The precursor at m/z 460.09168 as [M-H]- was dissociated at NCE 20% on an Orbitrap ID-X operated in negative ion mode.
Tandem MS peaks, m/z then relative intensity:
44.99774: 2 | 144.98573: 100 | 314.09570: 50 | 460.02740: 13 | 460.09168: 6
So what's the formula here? C22H21ClFN3O3S. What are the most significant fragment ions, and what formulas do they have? 314.09570 C18H17ClNO2-, 144.98573 C6H3ClFO-.
